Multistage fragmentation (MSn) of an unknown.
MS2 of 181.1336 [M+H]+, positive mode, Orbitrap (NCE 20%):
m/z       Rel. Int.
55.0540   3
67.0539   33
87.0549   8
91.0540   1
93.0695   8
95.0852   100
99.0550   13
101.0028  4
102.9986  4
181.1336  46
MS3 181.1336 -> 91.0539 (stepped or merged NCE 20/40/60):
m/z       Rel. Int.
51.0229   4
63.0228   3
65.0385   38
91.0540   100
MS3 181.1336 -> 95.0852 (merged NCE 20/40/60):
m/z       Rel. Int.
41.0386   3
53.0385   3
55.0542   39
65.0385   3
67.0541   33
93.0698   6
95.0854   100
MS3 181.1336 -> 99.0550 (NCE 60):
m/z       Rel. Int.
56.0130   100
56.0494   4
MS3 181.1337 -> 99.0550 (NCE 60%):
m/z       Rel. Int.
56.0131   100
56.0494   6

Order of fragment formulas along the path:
C10H17N2O+ -(C3H10N2O)-> C7H7+
C10H17N2O+ -(C3H6N2O)-> C7H11+
C10H17N2O+ -(C6H10)-> C4H7N2O+
C10H17N2O+ -(C6H10)-> C4H7N2O+
{"formula": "C10H16N2O", "name": "Rilmenidine", "smiles": "C1COC(NC(C2CC2)C2CC2)=N1"}
